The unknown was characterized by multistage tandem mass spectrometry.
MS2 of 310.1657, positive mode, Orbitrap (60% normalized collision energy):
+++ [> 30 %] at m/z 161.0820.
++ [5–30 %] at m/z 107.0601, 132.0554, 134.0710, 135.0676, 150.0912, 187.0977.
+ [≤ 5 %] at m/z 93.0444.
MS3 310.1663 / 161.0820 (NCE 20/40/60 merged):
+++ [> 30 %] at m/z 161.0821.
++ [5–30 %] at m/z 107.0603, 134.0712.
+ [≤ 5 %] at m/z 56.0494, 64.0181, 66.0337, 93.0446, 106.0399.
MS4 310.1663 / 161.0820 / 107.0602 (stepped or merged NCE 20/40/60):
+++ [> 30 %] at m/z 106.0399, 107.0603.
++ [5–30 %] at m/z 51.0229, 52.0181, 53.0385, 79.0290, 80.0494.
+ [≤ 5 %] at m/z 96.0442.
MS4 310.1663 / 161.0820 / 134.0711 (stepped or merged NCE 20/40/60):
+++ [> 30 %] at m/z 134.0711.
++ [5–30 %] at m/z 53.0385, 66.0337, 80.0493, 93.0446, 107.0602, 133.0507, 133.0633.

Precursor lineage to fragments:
C17H20N5O+, minus C9H11NO gives C8H9N4+, minus C2H2N2 gives C6H7N2+
C17H20N5O+, minus C9H11NO gives C8H9N4+, minus CHN gives C7H8N3+
Precursor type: [M+H]+
Anyone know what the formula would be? C17H19N5O
Propose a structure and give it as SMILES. COc1cccc(N2CCN(c3nccn4nccc34)CC2)c1
Which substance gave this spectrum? 1-(3-methoxyphenyl)-4-{pyrazolo[1,5-a]pyrazin-4-yl}piperazine
